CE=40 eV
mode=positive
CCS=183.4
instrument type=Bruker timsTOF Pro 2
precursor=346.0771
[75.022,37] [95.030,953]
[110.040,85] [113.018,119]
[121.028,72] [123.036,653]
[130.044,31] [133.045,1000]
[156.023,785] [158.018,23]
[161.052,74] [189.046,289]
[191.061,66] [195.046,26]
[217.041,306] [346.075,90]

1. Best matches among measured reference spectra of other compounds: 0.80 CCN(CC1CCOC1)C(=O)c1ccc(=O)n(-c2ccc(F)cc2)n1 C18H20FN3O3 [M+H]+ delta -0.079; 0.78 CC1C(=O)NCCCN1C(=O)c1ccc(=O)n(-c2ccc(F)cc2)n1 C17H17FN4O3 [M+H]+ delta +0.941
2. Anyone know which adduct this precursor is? [M+H]+
3. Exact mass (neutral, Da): 345.0696
4. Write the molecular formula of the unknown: C15H12FN5O2S
5. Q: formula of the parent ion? C15H13FN5O2S+
6. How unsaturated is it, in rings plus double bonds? 12
7. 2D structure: CCc1nnc(NC(=O)c2ccc(=O)n(-c3ccc(F)cc3)n2)s1
